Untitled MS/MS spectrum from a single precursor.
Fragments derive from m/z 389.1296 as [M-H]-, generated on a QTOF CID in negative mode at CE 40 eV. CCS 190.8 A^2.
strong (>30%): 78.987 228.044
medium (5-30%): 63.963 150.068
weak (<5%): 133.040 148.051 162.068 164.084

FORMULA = C18H22N4O4S
SMILES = Cc1ccccc1CNC(=O)Cn1cnc2c(c1=O)CCN(S(C)(=O)=O)C2
